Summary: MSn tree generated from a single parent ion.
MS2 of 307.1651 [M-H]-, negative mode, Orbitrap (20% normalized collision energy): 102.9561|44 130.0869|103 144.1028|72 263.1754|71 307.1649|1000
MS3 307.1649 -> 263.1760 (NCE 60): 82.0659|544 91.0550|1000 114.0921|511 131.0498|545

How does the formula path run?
C16H23N2O4- -(CO2)-> C15H23N2O2-
From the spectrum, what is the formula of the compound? C16H24N2O4. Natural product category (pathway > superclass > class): Amino acids and Peptides; Small peptides; Dipeptides. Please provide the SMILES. CC(C)CC(NC(=O)C(O)C(N)Cc1ccccc1)C(=O)O. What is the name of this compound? Bestatin. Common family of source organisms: Streptomycetaceae.
